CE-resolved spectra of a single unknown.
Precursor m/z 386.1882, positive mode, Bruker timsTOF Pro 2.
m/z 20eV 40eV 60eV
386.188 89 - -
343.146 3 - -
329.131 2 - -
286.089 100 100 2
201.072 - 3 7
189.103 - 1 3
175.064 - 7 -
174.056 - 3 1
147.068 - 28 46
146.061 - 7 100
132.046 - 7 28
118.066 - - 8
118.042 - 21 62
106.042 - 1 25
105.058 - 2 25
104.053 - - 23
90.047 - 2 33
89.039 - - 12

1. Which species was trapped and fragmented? [M+H]+
2. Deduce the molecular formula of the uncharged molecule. C21H24FN3O3
3. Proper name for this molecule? 2-(4-fluorophenoxy)-N-{[4-(4-methylpiperazine-1-carbonyl)phenyl]methyl}acetamide
4. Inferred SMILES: CN1CCN(C(=O)c2ccc(CNC(=O)COc3ccc(F)cc3)cc2)CC1
